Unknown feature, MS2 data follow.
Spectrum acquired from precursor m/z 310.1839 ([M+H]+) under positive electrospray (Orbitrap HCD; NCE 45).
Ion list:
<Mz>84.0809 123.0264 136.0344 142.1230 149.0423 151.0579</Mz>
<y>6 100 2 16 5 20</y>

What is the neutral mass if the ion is [M+H]+? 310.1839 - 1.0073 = 309.1766 Da.
How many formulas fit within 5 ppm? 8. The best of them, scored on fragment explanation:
C17H27NO2S +1.2 ppm, 100%
C9H23N7O5 +1.8 ppm, 33%
C12H22F3N5O -3.3 ppm, 15%
C14H25F2NO4 +4.7 ppm, 15%
m/z 123.0264 fits C7H7S+ from C17H27NO2S but has no sub-formula in C9H23N7O5.
Best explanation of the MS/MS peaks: C17H27NO2S (+1.2 ppm, RDBE 5).
Peak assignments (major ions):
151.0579 C9H11S+, loss of C8H17NO2
149.0423 C9H9S+, loss of C8H19NO2
142.1230 C8H16NO+, loss of C9H12OS
123.0264 C7H7S+, loss of C10H21NO2
84.0809 C5H10N+, loss of C12H18O2S
Assign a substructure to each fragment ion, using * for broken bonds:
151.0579 *CCSc1ccc(C)cc1
149.0423 *CCSc1ccc(C)cc1
142.1230 *CCN1CC(C)OC(C)C1
123.0264 *Sc1ccc(C)cc1
What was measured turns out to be Cc1ccc(SCCOCCN2CC(C)OC(C)C2)cc1, i.e. C17H27NO2S.
